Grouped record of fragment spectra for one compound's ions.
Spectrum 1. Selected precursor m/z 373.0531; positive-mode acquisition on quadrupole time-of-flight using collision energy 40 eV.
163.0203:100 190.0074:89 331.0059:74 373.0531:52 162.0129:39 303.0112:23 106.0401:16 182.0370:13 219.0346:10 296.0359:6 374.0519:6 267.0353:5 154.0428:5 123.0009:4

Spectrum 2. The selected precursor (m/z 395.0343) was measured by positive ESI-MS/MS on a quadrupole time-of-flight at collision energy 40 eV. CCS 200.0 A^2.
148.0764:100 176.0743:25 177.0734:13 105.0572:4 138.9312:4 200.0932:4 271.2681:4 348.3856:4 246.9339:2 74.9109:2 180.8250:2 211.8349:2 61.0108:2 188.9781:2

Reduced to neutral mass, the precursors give 372.0458 from 373.0531 as [M+H]+, 372.0451 from 395.0343 as [M+Na]+.
formula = C17H13ClN4O2S
fragments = from the [M+Na]+ precursor, 148.0764 C9H10NO+, 105.0572 C7H7N+
smiles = CC1CN(C(=O)c2cnc(-c3ncccn3)s2)c2cccc(Cl)c2O1
